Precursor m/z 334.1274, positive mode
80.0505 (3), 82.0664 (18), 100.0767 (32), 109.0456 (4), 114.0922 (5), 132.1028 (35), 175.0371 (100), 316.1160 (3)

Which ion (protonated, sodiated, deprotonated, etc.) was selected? [M+H]+
Formula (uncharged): C15H18F3NO4
Determine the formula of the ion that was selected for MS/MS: C15H19F3NO4+
Putative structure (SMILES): COC1CC(CO)N(C(=O)Cc2ccc(OC(F)(F)F)cc2)C1
Instrument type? Bruker timsTOF Pro 2
Collision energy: 40 eV
